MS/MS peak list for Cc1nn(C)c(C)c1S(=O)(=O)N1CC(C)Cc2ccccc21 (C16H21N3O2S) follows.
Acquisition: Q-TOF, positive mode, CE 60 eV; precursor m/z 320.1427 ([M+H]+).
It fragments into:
# mz;Relative;ion
66.034;8;
80.050;3;C5H6N+
82.065;9;
91.054;8;C7H7+
94.065;35;C6H8N+
95.060;20;C5H7N2+
104.063;5;C8H8+
106.065;7;C7H8N+
109.076;52;C6H9N2+
110.084;100;C6H10N2+
115.054;2;C9H7+
117.057;15;C8H7N+
118.065;30;C8H8N+
130.065;14;C9H8N+
131.073;17;C9H9N+
132.081;27;C9H10N+
146.097;53;C10H12N+
158.051;3;
CCS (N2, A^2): 169.9
